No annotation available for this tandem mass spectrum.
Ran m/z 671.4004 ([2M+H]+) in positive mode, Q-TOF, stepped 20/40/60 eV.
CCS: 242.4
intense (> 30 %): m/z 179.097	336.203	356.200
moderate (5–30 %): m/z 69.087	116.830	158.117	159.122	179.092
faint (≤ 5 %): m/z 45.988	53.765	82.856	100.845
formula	C16H25N5O3
rdbe	7
smiles	COC(=O)C1(C)CN(C(=O)NCCc2nnc3n2CCC3)CC1C
